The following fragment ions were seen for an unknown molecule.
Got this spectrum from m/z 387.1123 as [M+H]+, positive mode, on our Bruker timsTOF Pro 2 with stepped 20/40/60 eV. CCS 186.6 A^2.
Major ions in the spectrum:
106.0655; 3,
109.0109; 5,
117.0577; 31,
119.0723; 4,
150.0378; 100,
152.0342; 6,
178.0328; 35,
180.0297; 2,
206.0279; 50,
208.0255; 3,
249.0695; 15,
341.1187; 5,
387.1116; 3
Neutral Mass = 386.1049
Precursor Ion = C18H19N4O4S+
Fragments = 341.1187 C18H19N3O2S+, 249.0695 C12H13N2O2S+, 206.0279 C10H8NO2S+, 178.0328 C9H8NOS+, 150.0378 C8H8NS+, 117.0577 C8H7N+, 109.0109 C6H5S+
Neutral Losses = NO2 (a nitro radical) to 341.1187
Formula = C18H18N4O4S
Rdbe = 12
Groups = amide, lactam, aniline nitrogen, nitro, thioether, benzene ring
Smiles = O=C(CN1C(=O)CSc2ccccc21)NCCNc1ccccc1[N+](=O)[O-]
